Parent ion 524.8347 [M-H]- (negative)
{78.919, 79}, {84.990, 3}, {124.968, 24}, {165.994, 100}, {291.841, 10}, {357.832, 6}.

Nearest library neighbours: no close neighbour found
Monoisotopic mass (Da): 525.8421
Which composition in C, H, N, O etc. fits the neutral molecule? C13H6Br2F6N2O2S
Major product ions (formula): 357.832 C8HBr2F3NO2-, 291.841 C7HBr2FNO-, 165.994 C5H3F3NS-, 78.919 Br-
Q: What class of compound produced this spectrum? Thiazoles
Propose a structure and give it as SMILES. Cc1nc(C(F)(F)F)c(C(=O)Nc2c(Br)cc(OC(F)(F)F)cc2Br)s1
What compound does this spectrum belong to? Thifluzamide
Instrument: Orbitrap ID-X
Which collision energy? 30% (normalized)
